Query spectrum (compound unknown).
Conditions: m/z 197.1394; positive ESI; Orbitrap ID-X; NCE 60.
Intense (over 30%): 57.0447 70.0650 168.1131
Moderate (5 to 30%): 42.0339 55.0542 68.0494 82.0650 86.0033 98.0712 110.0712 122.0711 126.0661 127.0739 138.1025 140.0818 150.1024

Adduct [M+H]+ -> M = 197.1394 - 1.0073 = 196.1321 Da
The 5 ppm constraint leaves C9H16N4O alone (-1.5 ppm, RDBE 4).
Explaining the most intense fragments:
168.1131 C8H14N3O+, loss of CH3N
140.0818 C6H10N3O+, loss of C3H7N
138.1025 C7H12N3+, loss of C2H5NO
127.0739 C5H9N3O+, loss of C4H8N
122.0711 C6H8N3+, loss of C3H9NO
82.0650 C5H8N+, loss of C4H9N3O
70.0650 C4H8N+, loss of C5H9N3O
Parts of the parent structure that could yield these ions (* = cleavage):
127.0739 *C(*)c1nnc(CO)n1C
82.0650 *C1CCCNC1
70.0650 *CCCNC*
In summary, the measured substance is Cn1c(CO)nnc1C1CCCNC1, of composition C9H16N4O.
